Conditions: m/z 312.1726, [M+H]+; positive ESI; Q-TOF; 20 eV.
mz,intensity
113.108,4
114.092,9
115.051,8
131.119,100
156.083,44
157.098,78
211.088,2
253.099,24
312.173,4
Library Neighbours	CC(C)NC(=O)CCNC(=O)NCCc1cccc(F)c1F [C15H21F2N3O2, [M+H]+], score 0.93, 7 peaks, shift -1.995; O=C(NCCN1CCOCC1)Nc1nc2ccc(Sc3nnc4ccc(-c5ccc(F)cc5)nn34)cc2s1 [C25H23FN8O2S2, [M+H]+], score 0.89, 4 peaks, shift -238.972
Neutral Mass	311.1645
Formula	C15H22FN3O3
Fragments	253.099 C12H14FN2O3+, 157.098 C7H13N2O2+, 156.083 C8H11FNO+, 131.119 C6H15N2O+, 114.092 C6H12NO+
Smiles	O=C(NCCOc1cccc(F)c1)NCCC(=O)NC(C)C
